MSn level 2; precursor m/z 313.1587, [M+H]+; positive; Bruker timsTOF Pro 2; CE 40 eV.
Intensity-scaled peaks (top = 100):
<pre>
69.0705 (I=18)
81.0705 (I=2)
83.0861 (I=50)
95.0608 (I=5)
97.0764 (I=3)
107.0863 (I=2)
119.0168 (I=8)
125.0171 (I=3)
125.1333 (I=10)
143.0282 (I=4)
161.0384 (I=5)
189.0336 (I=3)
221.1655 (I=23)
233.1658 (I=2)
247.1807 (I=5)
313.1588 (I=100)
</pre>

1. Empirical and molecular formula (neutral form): C15H24N2O3S
2. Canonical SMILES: CC(C)C1CCC(c2nc(C3CCS(=O)(=O)C3)no2)CC1
